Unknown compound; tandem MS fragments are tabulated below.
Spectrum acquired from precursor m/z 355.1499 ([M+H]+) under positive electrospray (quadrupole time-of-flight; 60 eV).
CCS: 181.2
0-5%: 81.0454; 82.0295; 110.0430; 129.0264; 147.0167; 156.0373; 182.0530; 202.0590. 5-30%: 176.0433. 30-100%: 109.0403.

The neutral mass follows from [M+H]+ as 355.1499 - 1.0073 = 354.1426 Da.
Elemental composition C15H17F3N6O (+2.9 ppm, RDBE 9), picked from 75 formulas within 10 ppm.
Diagnostic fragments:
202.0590 C8H7F3N3+, loss of C7H11N3O
176.0433 C6H5F3N3+, loss of C9H13N3O
147.0167 C5H2F3N2+, loss of C10H16N4O
109.0403 C5H5N2O+, loss of C10H13F3N4
82.0295 C4H4NO+, loss of C11H14F3N5
Which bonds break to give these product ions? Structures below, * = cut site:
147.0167 *c1nccc(C(F)(F)F)n1
109.0403 *C(=O)c1cnn(C)c1
Assigned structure Cn1cc(C(=O)NC2CCN(c3nccc(C(F)(F)F)n3)CC2)cn1; molecular formula C15H17F3N6O.
